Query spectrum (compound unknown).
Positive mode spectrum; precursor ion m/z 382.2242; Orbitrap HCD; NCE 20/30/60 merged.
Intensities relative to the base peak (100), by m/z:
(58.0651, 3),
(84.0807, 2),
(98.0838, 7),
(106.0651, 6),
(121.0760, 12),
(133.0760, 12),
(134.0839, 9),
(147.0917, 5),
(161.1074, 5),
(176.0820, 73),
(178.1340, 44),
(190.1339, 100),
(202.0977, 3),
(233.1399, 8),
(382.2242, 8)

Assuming [M+H]+, what neutral mass results? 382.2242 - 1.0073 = 381.2169 Da.
Against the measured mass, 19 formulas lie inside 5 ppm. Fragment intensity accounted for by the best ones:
C21H27N5O2 +1.2 ppm, 100%
C18H28FN5O3 -1.8 ppm, 100%
C19H32N3O3P -3.2 ppm, 97%
C16H28ClN9 +3.4 ppm, 100%
C20H32ClN3O2 -3.6 ppm, 96%
Fragments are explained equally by C21H27N5O2 and C16H28ClN9; identified formula C21H27N5O2 (+1.2 ppm, RDBE 11).
Which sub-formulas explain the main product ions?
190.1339 C11H16N3+, loss of C10H12N2O2
178.1340 C10H16N3+, loss of C11H12N2O2
176.0820 C9H10N3O+, loss of C12H18N2O
133.0760 C8H9N2+, loss of C13H19N3O2
121.0760 C7H9N2+, loss of C14H19N3O2
Substructures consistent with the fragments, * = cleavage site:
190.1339 *Cc1ccc(N2CCN(C)CC2)nc1
178.1340 *c1ccc(N2CCN(C)CC2)nc1
Candidate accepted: CN1CCN(c2ccc(CNC(=O)NC3c4ccccc4CC3O)cn2)CC1, C21H27N5O2.
